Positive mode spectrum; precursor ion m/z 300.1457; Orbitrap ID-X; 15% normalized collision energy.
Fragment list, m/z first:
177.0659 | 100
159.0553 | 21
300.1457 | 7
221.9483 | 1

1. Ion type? [M+H]+
2. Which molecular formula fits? C15H17N5O2
3. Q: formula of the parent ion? C15H18N5O2+
4. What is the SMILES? CCc1noc(CN(C)C(=O)c2cc(C)cc3cn[nH]c23)n1
